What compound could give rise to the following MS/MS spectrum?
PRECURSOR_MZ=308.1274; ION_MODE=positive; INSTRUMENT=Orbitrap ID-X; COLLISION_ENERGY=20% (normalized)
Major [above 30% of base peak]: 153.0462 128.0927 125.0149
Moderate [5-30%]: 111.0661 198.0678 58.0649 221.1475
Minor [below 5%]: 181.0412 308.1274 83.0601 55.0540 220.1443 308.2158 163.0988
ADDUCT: [M+H]+
FORMULA: C14H18ClN5O
NAME: 3-(2-chlorophenyl)-2-methyl-N-[2-(1H-1,2,3,4-tetrazol-5-yl)propan-2-yl]propanamide
SMILES: CC(Cc1ccccc1Cl)C(=O)NC(C)(C)c1nn[nH]n1
